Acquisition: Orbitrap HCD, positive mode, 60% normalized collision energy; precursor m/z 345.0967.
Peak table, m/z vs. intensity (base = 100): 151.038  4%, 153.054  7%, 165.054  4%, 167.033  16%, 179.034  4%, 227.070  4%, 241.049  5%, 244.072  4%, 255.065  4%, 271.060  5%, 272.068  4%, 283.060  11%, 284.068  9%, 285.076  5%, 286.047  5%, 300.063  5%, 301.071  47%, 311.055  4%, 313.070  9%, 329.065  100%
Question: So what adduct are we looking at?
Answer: [M+H]+
Question: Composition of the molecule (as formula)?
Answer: C18H16O7
Question: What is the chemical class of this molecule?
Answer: Phenylpropanoids and polyketides > Flavonoids
Question: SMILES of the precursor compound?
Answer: COc1cc(O)c2c(=O)c(O)c(-c3ccc(OC)c(OC)c3)oc2c1
Question: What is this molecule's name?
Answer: Quercetin 3',4',7-trimethyl ether
Question: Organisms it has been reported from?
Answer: Dasiphora fruticosa
